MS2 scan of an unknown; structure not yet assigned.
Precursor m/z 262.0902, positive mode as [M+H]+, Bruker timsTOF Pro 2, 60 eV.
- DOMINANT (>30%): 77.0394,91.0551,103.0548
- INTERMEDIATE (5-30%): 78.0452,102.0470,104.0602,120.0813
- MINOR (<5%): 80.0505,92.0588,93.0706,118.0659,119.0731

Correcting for [M+H]+, the parent compound comes out at 262.0902 - 1.0073 = 261.0829 Da.
Taking C14H15NO2S from the 20 candidates at 10 ppm (+2.2 ppm error, RDBE 8).
Annotated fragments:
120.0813 C8H10N+, loss of C6H6O2S
103.0548 C8H7+, loss of C6H9NO2S
102.0470 C8H6+, loss of C6H10NO2S
91.0551 C7H7+, loss of C7H9NO2S; benzyl/tropylium
77.0394 C6H5+, loss of C8H11NO2S; phenyl
Answer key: 2-(benzenesulfonyl)-2-phenylethan-1-amine (C14H15NO2S); SMILES NCC(c1ccccc1)S(=O)(=O)c1ccccc1
